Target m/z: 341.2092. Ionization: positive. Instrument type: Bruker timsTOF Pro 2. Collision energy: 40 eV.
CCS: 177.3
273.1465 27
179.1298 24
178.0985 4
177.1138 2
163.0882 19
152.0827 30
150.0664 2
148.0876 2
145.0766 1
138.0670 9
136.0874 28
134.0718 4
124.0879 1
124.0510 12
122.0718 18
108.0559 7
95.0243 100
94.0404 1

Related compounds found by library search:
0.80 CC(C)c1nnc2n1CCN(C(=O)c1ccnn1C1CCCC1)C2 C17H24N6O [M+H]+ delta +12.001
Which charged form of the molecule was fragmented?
[M+H]+
Which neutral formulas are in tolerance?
C17H28F4O2 (-1.8 ppm), C18H24N6O (+2.2 ppm), C14H29FN2O6 (+2.8 ppm); 33 CHNOPSFCl formulas within 10 ppm
What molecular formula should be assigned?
C18H24N6O
Can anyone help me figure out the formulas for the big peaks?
273.1465 C13H17N6O+; 179.1298 C9H15N4+; 152.0827 C7H10N3O+; 136.0874 C7H10N3+; 95.0243 C4H3N2O+
Connectivity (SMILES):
C1CCCC1n1nccc1C(=O)N1CCCN(c2ncccn2)CC1
